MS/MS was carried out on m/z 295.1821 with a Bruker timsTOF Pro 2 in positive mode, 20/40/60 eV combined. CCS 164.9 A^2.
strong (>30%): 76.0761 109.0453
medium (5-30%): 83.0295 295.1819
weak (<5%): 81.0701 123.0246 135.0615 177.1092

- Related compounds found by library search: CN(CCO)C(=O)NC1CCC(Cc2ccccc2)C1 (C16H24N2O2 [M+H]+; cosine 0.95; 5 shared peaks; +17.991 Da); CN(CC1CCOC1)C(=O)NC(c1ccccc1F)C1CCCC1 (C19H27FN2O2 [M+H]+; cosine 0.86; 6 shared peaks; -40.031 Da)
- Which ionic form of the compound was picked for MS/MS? [M+H]+
- State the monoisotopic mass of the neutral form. 294.1744
- Chemical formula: C16H23FN2O2
- For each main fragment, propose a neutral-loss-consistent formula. 109.0453 C7H6F+, 76.0761 C3H10NO+
- What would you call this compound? 1-{[1-(4-fluorophenyl)cyclopentyl]methyl}-3-(1-hydroxypropan-2-yl)urea
- Report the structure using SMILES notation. N(C(=O)NCC1(c2ccc(F)cc2)CCCC1)C(C)CO
